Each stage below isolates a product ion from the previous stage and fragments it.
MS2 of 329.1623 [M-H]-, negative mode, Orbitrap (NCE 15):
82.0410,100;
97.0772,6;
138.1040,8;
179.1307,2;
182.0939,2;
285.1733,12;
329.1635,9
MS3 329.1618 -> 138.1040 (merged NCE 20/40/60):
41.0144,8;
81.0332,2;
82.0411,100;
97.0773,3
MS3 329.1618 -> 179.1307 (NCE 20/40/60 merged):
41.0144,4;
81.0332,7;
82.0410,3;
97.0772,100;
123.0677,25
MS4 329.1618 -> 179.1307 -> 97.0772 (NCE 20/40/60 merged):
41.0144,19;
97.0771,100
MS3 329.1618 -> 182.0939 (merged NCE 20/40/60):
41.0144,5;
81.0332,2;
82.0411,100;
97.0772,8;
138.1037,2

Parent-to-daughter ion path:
C17H21N4O3- -(C10H9NO3)-> C7H12N3-
C17H21N4O3- -(C8H6O3)-> C9H15N4-
1. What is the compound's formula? C17H22N4O3
2. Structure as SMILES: CC(C)Cn1ncnc1CN1CCOc2ccccc2C1C(=O)O
